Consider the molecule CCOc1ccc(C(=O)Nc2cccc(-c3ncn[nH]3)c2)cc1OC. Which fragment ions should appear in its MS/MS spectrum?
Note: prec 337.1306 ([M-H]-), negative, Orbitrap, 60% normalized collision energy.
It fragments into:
105.021 47
107.013 13
108.021 28
109.029 28
158.059 85 C8H6N4-
159.067 13 C8H7N4-
185.046 100 C9H5N4O-
